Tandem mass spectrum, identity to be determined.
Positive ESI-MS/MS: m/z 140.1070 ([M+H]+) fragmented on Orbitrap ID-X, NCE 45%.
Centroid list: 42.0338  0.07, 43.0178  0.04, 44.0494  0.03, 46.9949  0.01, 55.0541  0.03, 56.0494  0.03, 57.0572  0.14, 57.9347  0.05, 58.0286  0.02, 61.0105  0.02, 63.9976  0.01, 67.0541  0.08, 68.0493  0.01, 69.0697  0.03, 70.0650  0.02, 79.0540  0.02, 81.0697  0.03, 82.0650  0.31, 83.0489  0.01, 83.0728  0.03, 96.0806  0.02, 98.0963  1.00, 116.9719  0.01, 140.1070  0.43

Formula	C8H13NO
Smiles	CN1C2CCC1CC(=O)C2
Name	(1R,5S)-8-methyl-8-azabicyclo[3.2.1]octan-3-one
